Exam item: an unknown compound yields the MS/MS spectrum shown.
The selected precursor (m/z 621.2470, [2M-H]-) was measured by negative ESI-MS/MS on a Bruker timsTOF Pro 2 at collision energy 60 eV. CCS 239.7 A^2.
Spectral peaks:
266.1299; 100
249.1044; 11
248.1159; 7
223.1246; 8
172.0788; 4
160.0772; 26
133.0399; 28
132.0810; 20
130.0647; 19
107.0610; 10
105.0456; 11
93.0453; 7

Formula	C17H17N3O3
Smiles	O=C(O)C1c2ccccc2CCN1C(=O)CCc1ccncn1
